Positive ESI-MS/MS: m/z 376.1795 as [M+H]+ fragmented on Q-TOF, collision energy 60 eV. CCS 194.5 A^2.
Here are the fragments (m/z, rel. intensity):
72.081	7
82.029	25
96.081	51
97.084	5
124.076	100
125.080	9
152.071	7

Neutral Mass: 375.1714
Precursor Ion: C20H27ClN3O2+
Fragments: 152.071 C8H10NO2+, 124.076 C7H10NO+, 96.081 C6H10N+, 82.029 C4H4NO+, 72.081 C4H10N+
Formula: C20H26ClN3O2
Rdbe: 9
Groups: amide, tertiary amine, benzene ring, pyrrolidine, aryl chloride
Smiles: Cc1nc(C(C)C)oc1C(=O)NCC(c1ccccc1Cl)N1CCCC1
